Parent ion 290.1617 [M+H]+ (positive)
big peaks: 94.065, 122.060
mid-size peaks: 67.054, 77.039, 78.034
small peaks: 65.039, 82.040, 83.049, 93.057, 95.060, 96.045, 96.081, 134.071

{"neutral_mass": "289.1539", "formula": "C14H19N5O2", "precursor_ion": "C14H20N5O2+", "fragments": "122.060 C7H8NO+, 94.065 C6H8N+, 93.057 C6H7N+, 78.034 C5H4N+, 77.039 C6H5+, 67.054 C5H7+, 65.039 C5H5+", "smiles": "Cc1ccc(C(=O)NCC2CCOC2c2ncn[nH]2)n1C", "instrument": "Bruker timsTOF Pro 2", "collision_energy": "60 eV", "ccs": "168.7"}
